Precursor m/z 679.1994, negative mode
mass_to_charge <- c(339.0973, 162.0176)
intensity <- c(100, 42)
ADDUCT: [2M-H]-
FORMULA: C16H15F3N2O3
FRAGMENTS: 162.0176 C6H3F3NO-
NAME: N-{[4-(methoxymethyl)phenyl]methyl}-6-oxo-5-(trifluoromethyl)-1,6-dihydropyridine-2-carboxamide
SMILES: COCc1ccc(CNC(=O)c2ccc(C(F)(F)F)c(=O)[nH]2)cc1
INSTRUMENT: Bruker timsTOF Pro 2
COLLISION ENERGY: 20/40/60 eV combined
CCS: 236.6
